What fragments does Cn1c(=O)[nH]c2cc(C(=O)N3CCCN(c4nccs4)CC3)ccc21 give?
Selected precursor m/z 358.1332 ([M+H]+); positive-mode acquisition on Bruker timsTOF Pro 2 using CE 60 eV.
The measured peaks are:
s (>30%): 119.061 [C7H7N2+],147.056 [C8H7N2O+],175.051 [C9H7N2O2+]. m (5-30%): 92.050 [C6H6N+].
CCS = 183.2
